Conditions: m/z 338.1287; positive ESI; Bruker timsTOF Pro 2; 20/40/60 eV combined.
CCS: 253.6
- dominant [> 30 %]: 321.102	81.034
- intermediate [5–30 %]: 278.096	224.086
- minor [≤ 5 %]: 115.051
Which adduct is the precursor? [M+H]+. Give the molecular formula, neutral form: C14H19N5O3S. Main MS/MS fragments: 321.102 C14H17N4O3S+, 278.096 C13H16N3O2S+, 224.086 C10H14N3OS+, 81.034 C5H5O+. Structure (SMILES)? N(C(N)=O)C(=O)CCSc1nnc(C(C)C)n1Cc1ccco1. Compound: [3-({4-[(furan-2-yl)methyl]-5-(propan-2-yl)-4H-1,2,4-triazol-3-yl}sulfanyl)propanoyl]urea.
